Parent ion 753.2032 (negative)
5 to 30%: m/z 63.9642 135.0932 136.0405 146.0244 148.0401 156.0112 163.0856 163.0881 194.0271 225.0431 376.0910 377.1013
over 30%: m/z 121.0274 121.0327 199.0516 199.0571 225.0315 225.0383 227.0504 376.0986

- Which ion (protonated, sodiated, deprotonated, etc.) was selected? [2M-H]-
- Top-ranked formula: C17H19N3O5S
- Write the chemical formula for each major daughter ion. 194.0271 C9H8NO2S-; 163.0881 C9H11N2O-; 148.0401 C8H6NO2-; 146.0244 C8H4NO2-; 135.0932 C8H11N2-
- What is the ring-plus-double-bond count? 10
- What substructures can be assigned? sulfonamide, urea, benzene ring
- Structure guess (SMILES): CC(NC(=O)NCc1ccc2c(c1)OCO2)c1cccc(S(N)(=O)=O)c1
- MS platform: Bruker timsTOF Pro 2
- CE: 60 eV
- CCS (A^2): 251.4
